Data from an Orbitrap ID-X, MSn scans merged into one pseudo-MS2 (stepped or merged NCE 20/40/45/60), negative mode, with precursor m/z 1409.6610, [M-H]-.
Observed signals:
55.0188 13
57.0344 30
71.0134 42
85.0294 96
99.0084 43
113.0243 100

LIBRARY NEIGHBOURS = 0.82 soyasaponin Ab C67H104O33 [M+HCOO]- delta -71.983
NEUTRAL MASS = 1410.6667
FORMULA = C66H106O32
DIAGNOSTIC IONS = 113.0243 = hexuronic-acid or hexose ring fragment
CLASS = Lipids and lipid-like molecules > Prenol lipids > Terpene glycosides
GROUPS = carboxylic acid, ester, alcohol, glycoside
SMILES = CC1OC(OC2C(C)OC(OC3C(OC(=O)C45CCC(C)(C)CC4C4=CCC6C7(C)CCC(OC8OC(C(=O)O)C(O)C(O)C8OC8OC(CO)C(O)C(OC9OC(C)C(O)C(O)C9O)C8O)C(C)(CO)C7CCC6(C)C4(C)CC5)OC(CO)C(O)C3O)C(O)C2O)C(O)C(O)C1O
